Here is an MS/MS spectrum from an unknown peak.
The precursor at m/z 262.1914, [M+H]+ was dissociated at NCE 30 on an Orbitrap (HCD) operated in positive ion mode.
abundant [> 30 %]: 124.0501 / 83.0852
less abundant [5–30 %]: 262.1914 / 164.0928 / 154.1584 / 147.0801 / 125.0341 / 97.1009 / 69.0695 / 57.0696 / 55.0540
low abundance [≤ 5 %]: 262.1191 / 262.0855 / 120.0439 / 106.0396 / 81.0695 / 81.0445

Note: [M+H]+ assumed; M = 262.1914 - 1.0073 = 261.1841 Da.
My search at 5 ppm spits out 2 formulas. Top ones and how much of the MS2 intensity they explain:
C15H23N3O 0.0 ppm, 88%
C12H24FN3O2 -4.3 ppm, 36%
Note: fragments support C15H23N3O best. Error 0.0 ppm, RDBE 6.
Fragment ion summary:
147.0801 C10H11O+, loss of C5H13N3
124.0501 C5H6N3O+, loss of C10H18
97.1009 C7H13+, loss of C8H11N3O
83.0852 C6H11+, loss of C9H13N3O
69.0695 C5H9+, loss of C10H15N3O
57.0696 C4H9+, loss of C11H15N3O; butyl cation
55.0540 C4H7+, loss of C11H17N3O
Putative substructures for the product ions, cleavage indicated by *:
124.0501 *NC(=O)c1cccnn1
97.1009 *CC1CCCCC1
83.0852 *C1CCCCC1
69.0695 *CCCCC*
Structure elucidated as CC(CCC1CCCCC1)NC(=O)c1cccnn1; its formula is C15H23N3O.
